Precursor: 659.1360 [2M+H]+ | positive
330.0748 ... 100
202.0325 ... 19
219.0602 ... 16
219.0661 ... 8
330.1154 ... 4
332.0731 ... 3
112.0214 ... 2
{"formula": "C16H15N3OS2", "fragments": "219.0602 C11H11N2OS+; 202.0325 C11H8NOS+", "groups": "amide, benzene ring, thiazole", "smiles": "c1c(C(=O)NC(C)c2nccs2)cccc1-c1csc(C)n1", "instrument": "Bruker timsTOF Pro 2", "collision_energy": "40 eV", "ccs": "229.8"}
